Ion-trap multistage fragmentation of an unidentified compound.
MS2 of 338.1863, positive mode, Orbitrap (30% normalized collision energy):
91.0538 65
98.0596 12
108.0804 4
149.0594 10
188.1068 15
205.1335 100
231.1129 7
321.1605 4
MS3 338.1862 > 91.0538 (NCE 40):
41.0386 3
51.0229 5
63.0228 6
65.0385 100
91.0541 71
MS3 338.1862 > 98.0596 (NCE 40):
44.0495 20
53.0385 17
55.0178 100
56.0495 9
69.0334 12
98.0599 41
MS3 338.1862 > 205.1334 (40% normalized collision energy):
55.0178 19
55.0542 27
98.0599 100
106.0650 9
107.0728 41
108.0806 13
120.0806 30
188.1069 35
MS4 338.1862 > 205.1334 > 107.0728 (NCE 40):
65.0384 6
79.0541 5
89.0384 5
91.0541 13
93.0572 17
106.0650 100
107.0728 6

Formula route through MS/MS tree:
C20H24N3O2+ -(C13H17N3O2)-> C7H7+
C20H24N3O2+ -(C15H16N2O)-> C5H8NO+
C20H24N3O2+ -(C8H7NO)-> C12H17N2O+ -(C5H8NO)-> C7H9N+
adduct	[M+H]+
formula	C20H23N3O2
smiles	Cc1ccc(N2CC(CNC(=O)NCc3ccccc3)CC2=O)cc1
